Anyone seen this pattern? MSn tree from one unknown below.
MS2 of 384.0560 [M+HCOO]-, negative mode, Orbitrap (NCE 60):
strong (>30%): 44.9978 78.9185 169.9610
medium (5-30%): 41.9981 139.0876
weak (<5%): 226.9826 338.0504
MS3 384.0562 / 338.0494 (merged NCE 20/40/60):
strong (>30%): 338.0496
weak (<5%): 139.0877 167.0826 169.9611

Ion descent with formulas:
C15H19BrN3O4-, minus CH2O2 gives C14H17BrN3O2-
Question: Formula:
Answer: C14H18BrN3O2
Question: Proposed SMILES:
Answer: C(N)(=O)C1CCN(CC(=O)Nc2ccc(Br)cc2)CC1
